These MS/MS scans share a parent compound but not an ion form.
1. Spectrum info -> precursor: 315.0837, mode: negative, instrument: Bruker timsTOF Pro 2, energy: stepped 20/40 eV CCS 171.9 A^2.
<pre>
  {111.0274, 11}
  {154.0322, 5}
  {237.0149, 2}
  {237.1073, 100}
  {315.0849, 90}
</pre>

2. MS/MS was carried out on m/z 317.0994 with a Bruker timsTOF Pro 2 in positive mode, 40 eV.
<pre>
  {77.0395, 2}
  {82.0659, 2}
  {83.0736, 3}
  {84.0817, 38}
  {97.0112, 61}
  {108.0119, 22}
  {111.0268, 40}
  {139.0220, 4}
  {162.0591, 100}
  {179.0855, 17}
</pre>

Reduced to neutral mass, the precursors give 316.0910 from 315.0837 as [M-H]-; 316.0921 from 317.0994 as [M+H]+.
Q: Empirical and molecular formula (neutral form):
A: C13H20N2O3S2
Q: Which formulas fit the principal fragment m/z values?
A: from the [M+H]+ precursor, 162.0591 C6H12NO2S+; 111.0268 C6H7S+; 108.0119 C2H6NO2S+; 97.0112 C5H5S+; 84.0817 C5H10N+
Q: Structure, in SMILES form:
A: CS(=O)(=O)N1CCCC1CNC(=O)CCc1ccsc1
